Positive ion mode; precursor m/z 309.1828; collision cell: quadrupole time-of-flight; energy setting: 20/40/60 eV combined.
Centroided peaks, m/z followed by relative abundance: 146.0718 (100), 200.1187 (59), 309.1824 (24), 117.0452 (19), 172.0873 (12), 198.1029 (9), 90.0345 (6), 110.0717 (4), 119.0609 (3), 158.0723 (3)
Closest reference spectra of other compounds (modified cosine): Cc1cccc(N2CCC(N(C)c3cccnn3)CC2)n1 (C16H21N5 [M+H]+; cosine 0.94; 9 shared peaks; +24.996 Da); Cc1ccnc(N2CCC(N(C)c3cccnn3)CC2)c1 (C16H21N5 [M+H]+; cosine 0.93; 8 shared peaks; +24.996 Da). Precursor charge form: [M+H]+. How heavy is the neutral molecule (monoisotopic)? 308.1749. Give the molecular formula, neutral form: C17H20N6. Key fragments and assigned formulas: 200.1187 C12H14N3+, 198.1029 C12H12N3+, 172.0873 C10H10N3+, 146.0718 C8H8N3+, 119.0609 C7H7N2+, 117.0452 C7H5N2+, 110.0717 C5H8N3+, 90.0345 C6H4N+. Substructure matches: nitrile; pyridine; piperidine. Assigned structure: Cc1ccc(N2CCC(N(C)c3cccnn3)CC2)nc1C#N.
